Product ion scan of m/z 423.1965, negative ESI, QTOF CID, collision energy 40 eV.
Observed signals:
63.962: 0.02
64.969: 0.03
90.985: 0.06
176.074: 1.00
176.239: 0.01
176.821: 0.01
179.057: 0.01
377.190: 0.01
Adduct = [M+HCOO]-
Formula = C20H30N2O3S
Groups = sulfone; urea; benzene ring
Smiles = CC1(C)CCN(C(=O)NCC2CCCC2c2ccccc2)CCS1(=O)=O
